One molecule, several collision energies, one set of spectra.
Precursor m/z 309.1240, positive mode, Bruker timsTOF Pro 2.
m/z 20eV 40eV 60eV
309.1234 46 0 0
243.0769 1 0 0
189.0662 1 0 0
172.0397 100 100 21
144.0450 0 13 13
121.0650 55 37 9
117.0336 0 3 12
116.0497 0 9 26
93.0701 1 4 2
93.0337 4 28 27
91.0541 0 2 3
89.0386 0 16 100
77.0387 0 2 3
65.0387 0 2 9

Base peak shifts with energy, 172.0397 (C10H6NO2+) first, then 89.0386 (C7H5+) at the top of the ramp.
- What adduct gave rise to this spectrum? [M+H-CH3OH]+
- Fragment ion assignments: 172.0397 C10H6NO2+, 144.0450 C9H6NO+, 121.0650 C8H9O+, 117.0336 C8H5O+, 116.0497 C8H6N+, 93.0337 C6H5O+, 89.0386 C7H5+
- Top-ranked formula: C19H20N2O4
- What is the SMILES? COC(=O)C1C2CCC(C2)C1NC(=O)c1ccc(-c2cnco2)cc1
